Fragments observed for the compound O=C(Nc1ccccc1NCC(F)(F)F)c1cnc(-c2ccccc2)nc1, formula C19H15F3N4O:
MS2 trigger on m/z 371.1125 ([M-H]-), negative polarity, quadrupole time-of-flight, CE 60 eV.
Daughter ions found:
major (over 30%):
117.046 147.037 155.062
moderate (5 to 30%):
68.997 127.030 132.033 133.042 283.099 293.082 313.091
minor (up to 5%):
102.035 175.031 195.037 311.093
CCS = 188.0
